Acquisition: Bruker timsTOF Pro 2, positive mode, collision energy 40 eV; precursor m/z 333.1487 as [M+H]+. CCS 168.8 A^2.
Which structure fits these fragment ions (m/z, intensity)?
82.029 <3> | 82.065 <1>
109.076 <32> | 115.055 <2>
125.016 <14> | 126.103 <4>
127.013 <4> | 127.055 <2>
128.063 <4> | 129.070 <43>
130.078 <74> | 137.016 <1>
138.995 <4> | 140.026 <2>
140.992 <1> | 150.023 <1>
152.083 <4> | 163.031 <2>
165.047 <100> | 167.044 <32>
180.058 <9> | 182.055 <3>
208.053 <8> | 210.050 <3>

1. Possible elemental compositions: C16H26Cl2N2O (-2.4 ppm), C17H21ClN4O (+3.1 ppm), C14H24F4O2S (-5.7 ppm); 58 CHNOPSFCl formulas within 10 ppm
2. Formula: C17H21ClN4O
3. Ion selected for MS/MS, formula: C17H22ClN4O+
4. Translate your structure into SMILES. Cn1cc(CCNC(=O)N2CCCC2c2cccc(Cl)c2)cn1
